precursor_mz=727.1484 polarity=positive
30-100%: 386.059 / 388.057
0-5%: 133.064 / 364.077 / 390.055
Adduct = [2M+H]+
Formula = C18H18ClNO3S
Groups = amide, sulfone, benzene ring, aryl chloride
Smiles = Cc1cc(C)cc(C(=O)N(C)C2CS(=O)(=O)c3ccc(Cl)cc32)c1
Instrument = Bruker timsTOF Pro 2
Collision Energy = stepped 20/40/60 eV
Ccs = 249.5
